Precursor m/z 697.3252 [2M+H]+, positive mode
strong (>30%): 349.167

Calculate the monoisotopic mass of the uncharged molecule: 348.1586
Top-ranked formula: C20H20N4O2
What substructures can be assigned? amide; benzene ring; pyrrolidine; imidazole
What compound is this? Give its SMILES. CC(=O)N1CCC(C(=O)Nc2cccc(-c3nc4ccccc4[nH]3)c2)C1
MS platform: Bruker timsTOF Pro 2
CE: 40 eV
CCS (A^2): 246.8
